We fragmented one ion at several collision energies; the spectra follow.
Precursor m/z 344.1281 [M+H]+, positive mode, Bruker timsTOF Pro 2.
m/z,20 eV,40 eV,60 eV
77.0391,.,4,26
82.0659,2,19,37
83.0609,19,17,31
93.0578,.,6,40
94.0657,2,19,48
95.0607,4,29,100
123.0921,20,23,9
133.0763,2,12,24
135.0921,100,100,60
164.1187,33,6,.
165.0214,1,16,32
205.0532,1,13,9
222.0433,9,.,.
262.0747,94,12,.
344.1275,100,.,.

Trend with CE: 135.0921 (C8H11N2+) dominant early, 95.0607 (C5H7N2+) dominant late.
- What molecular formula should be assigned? C17H18ClN5O
- What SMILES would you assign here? Cn1nccc1C1CCCN1CC(=O)Nc1ccc(C#N)c(Cl)c1
